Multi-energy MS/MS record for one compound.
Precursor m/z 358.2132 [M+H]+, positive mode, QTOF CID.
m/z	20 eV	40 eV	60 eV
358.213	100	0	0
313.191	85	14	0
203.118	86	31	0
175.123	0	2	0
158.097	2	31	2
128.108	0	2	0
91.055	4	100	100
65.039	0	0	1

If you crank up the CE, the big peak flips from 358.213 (C20H28N3O3+) to 91.055 (C7H7+).
Assigned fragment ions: 313.191 C19H25N2O2+; 203.118 C12H15N2O+; 158.097 C11H12N+; 91.055 C7H7+
From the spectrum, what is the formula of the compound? C20H27N3O3
Give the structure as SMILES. NC(=O)C1CCC(C(=O)N2CCOCC3(CC3)C2)N1Cc1ccccc1
Name: (2S,5R)-1-benzyl-5-{5-oxa-8-azaspiro[2.6]nonane-8-carbonyl}pyrrolidine-2-carboxamide
